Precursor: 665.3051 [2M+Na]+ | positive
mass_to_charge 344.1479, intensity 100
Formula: C17H23NO5
Precursor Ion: C34H46N2NaO10+
Instrument: Bruker timsTOF Pro 2
Collision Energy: 20 eV
Ccs: 256.3
